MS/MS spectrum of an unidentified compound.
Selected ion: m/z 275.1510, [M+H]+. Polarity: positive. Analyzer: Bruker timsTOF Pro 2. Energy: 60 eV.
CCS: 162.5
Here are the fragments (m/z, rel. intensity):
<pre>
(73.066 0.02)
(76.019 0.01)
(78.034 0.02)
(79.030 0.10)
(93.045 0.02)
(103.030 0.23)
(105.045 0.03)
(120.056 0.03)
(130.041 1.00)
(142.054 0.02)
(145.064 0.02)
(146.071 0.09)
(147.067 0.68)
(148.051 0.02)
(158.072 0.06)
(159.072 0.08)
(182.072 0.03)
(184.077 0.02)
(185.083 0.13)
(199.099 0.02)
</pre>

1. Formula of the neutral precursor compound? C14H18N4O2
2. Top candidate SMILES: COC(=O)C(Nc1ccc2nccnc2n1)C(C)(C)C
